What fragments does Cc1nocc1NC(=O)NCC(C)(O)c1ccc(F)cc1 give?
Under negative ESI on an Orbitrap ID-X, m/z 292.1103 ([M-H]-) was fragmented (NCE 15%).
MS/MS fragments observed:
Peak m/z:
292.1111 251.0837 194.0619 137.0401 113.0352 99.0195 97.0404 41.9980
Abund:
31 43 100 8 12 94 3 27
annotation:
[C14H15FN3O3-] - [C10H9FNO2-] - [C4H5N2O2-] - [C4H5N2O-] [CNO-]
